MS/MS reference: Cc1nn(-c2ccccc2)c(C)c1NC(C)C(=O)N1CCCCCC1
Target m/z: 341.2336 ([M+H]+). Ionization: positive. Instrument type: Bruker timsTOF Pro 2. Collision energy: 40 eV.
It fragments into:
#m/z,rel_int
214.135,1.00
187.111,0.17
197.108,0.13
118.066,0.09
121.076,0.07
145.076,0.07
171.092,0.07
146.084,0.06
172.099,0.05
100.112,0.04
156.079,0.04
104.050,0.03
173.107,0.03
186.105,0.03
105.058,0.02
CCS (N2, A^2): 186.5
